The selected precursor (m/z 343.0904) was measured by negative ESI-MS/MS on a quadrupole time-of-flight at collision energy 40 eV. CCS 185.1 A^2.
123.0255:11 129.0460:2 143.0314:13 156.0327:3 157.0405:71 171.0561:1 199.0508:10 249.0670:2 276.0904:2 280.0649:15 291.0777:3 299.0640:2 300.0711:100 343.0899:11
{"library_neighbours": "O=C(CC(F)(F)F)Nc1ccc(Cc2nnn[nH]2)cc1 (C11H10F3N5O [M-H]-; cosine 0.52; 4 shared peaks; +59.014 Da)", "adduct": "[M-H]-", "neutral_mass": "344.0972", "formula": "C18H14F2N2O3", "fragments": "300.0711 C16H10F2N2O2-; 280.0649 C16H9FN2O2-; 157.0405 C9H5N2O-", "smiles": "c1cc(C(=O)Nc2ccc(-c3cnc(C)o3)cc2)ccc1OC(F)F"}
